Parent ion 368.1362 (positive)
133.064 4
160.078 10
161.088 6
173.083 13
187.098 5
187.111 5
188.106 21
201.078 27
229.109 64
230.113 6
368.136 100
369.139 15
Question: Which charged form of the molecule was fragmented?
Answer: [M+H]+
Question: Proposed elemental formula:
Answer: C18H17N5O4
Question: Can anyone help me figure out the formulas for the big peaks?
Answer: 229.109 C12H13N4O+, 201.078 C10H9N4O+, 187.098 C10H11N4+, 173.083 C9H9N4+
Question: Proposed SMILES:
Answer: c1(-c2cccc(NC(=O)COc3ccccc3[N+](=O)[O-])c2)nncn1CC
Question: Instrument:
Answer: Bruker timsTOF Pro 2
Question: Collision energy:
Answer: 20/40/60 eV combined
Question: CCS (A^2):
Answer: 256.5
